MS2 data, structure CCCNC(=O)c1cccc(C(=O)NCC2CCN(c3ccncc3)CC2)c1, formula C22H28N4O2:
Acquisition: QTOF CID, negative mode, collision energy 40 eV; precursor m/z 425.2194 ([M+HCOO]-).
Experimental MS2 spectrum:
379.2162 920 C22H27N4O2-
205.0986 999 C11H13N2O2-
173.1090 128 C11H13N2-
162.0921 212 C10H12NO-
120.0464 166 C7H6NO-
